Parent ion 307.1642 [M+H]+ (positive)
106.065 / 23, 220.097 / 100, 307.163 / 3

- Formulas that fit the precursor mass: C17H23FN2S (+1.1 ppm), C16H25ClF2O (+2.4 ppm), C16H22N2O4 (-3.4 ppm); 12 CHNOPSFCl formulas within 5 ppm
- Formula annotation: C16H22N2O4
- Which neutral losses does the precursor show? C4H9NO (morpholine) to 220.097
- Substructure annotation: carboxylic acid; amide; tertiary amine; benzene ring; morpholine
- Putative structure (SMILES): O=C(O)CCCC(=O)Nc1ccc(CN2CCOCC2)cc1
- Which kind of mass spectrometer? Orbitrap ID-X
- Which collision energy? NCE 15%
